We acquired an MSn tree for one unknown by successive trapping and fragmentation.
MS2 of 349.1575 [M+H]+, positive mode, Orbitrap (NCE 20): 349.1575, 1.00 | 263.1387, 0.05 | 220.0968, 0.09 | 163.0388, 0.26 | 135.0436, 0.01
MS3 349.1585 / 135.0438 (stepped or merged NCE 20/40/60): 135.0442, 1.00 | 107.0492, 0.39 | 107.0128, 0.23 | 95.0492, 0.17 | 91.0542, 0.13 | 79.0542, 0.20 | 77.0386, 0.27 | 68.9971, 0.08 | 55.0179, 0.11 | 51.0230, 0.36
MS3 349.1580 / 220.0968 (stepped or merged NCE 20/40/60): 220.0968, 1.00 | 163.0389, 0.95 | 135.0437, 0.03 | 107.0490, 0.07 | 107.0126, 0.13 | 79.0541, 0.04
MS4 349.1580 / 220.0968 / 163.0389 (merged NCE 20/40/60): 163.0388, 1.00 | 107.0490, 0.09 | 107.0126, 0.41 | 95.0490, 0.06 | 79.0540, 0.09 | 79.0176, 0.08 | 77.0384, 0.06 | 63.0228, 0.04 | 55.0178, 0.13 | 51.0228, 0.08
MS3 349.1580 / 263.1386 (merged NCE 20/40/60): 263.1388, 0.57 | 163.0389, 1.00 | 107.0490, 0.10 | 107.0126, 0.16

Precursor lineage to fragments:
C18H25N2O3S+, minus C10H18N2OS gives C8H7O2+
C18H25N2O3S+, minus C6H11NS gives C12H14NO3+, minus C3H7N gives C9H7O3+
C18H25N2O3S+, minus C4H6S gives C14H19N2O3+
Formula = C18H24N2O3S
Smiles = C1COc2cccc(C(=O)N3CCCN(C4CCSC4)CC3)c2O1
